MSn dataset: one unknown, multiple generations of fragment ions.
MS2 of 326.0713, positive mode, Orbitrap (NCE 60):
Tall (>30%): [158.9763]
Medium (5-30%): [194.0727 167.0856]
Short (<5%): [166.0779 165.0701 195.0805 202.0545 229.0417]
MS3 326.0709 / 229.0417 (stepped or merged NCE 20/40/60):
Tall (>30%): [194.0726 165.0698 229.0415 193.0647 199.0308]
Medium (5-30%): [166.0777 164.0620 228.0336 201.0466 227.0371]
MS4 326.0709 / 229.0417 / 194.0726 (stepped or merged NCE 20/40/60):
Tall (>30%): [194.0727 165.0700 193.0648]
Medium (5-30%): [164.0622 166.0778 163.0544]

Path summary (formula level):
C16H18Cl2NO2+, minus C2H8ClNO gives C14H10ClO+, minus Cl gives C14H10O+
- What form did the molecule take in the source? [M+H]+
- What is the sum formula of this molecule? C16H17Cl2NO2
- Molecular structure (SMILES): OCCNCc1cccc(OCc2ccc(Cl)cc2Cl)c1
